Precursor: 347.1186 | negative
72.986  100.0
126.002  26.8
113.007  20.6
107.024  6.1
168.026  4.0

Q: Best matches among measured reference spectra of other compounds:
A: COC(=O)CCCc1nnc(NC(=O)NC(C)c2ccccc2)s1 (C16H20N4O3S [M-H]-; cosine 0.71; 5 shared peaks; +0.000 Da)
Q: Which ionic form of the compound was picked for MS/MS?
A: [M-H]-
Q: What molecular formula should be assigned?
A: C16H20N4O3S
Q: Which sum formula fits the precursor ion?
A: C16H19N4O3S-
Q: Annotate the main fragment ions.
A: 168.026 C6H6N3OS-
Q: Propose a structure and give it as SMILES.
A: COC(=O)CCCc1nnc(NC(=O)NCc2ccc(C)cc2)s1
Q: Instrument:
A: Bruker timsTOF Pro 2
Q: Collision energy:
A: 60 eV
Q: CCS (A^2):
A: 206.7
